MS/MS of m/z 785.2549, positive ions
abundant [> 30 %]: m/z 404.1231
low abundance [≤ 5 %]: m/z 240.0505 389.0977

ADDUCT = [2M+Na]+
FORMULA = C20H19N3O5
INSTRUMENT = Bruker timsTOF Pro 2
COLLISION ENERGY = 60 eV
CCS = 261.9
